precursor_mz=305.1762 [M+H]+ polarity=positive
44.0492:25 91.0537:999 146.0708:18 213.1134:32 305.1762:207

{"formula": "C19H20N4", "fragments": "213.1134 C12H13N4+, 91.0537 C7H7+", "rdbe": "12", "smiles": "N#Cc1ccc(N2CC3CN(Cc4ccccc4)CC3C2)nc1", "instrument": "Orbitrap ID-X", "collision_energy": "NCE 30%"}
